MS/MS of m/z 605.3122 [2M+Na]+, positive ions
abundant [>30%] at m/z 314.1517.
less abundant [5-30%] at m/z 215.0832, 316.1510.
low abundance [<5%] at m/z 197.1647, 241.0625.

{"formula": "C12H25N3O3S", "precursor_ion": "C24H50N6NaO6S2+", "rdbe": "2", "smiles": "CCC(C)NC(=O)N1CCCCC1CNS(C)(=O)=O", "instrument": "Bruker timsTOF Pro 2", "collision_energy": "stepped 20/40/60 eV", "ccs": "236.2"}
